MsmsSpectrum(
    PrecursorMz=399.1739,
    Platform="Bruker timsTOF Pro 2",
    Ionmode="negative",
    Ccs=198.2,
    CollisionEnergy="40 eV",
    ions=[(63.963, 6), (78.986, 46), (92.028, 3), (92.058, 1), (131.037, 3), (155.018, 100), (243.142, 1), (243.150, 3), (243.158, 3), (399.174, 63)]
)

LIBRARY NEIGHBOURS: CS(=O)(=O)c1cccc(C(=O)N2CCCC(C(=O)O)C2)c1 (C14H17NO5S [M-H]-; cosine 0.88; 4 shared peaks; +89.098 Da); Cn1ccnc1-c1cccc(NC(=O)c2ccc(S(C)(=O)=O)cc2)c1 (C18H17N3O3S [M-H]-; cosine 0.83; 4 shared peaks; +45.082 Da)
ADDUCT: [M-H]-
FORMULA: C22H28N2O3S
FRAGMENTS: 155.018 C7H7O2S-, 78.986 CH3O2S-, 63.963 O2S-
SMILES: CN(Cc1ccccc1NC(=O)c1cccc(S(C)(=O)=O)c1)C1CCCCC1
